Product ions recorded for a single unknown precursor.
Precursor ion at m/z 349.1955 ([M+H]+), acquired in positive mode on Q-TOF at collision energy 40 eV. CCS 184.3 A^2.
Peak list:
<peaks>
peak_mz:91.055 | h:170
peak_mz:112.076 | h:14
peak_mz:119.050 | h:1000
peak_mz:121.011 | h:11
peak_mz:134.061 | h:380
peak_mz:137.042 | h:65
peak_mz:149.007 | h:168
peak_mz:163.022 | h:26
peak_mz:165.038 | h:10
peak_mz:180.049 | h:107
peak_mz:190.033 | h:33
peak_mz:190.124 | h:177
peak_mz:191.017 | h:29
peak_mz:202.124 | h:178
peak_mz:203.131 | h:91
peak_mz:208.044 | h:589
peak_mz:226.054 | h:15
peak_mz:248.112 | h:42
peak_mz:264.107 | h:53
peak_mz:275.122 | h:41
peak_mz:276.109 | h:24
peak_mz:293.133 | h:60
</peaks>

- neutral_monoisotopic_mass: 348.1871
- Which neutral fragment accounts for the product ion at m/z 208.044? C9H19N
- Formula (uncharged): C19H28N2O2S
- functional_groups: amide, thioether, benzene ring, piperidine
- Elucidated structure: CC(C)(C)NC(=O)CSCc1cccc(C(=O)N2CCCCC2)c1
